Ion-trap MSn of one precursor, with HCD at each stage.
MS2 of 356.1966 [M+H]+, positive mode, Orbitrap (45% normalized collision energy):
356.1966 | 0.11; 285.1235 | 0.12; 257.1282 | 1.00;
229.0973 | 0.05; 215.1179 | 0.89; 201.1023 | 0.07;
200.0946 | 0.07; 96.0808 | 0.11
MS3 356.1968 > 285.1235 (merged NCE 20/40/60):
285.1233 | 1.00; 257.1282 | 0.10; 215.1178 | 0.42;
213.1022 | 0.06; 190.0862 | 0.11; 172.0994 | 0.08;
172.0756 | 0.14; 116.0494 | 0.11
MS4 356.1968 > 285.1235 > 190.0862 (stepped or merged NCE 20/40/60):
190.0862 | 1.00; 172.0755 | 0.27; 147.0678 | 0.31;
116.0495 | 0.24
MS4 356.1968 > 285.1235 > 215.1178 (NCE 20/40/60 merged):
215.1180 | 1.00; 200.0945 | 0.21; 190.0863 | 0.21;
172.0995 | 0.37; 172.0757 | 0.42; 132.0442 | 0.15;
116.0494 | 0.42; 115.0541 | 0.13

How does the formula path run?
C20H26N3O3+ -(C4H9N)-> C16H17N2O3+ -(C3H2O2)-> C13H15N2O+
Deduce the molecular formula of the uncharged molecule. C20H25N3O3. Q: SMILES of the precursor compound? COc1ccc2c(C)cc(N3CCOC(C(=O)N4CCCC4)C3)nc2c1. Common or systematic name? 7-methoxy-4-methyl-2-[2-(pyrrolidine-1-carbonyl)morpholin-4-yl]quinoline.
